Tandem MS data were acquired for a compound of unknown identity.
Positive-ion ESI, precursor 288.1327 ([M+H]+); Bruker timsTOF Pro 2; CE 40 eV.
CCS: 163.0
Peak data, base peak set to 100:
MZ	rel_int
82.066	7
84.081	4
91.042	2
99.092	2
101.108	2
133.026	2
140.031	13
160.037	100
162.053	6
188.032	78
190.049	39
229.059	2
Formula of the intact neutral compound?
C13H16F3N3O
Predicted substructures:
amide, primary amine, pyridine, pyrrolidine, trifluoromethyl
Any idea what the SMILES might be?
C1C(N)CC(C)N1C(=O)c1cc(C(F)(F)F)cnc1C
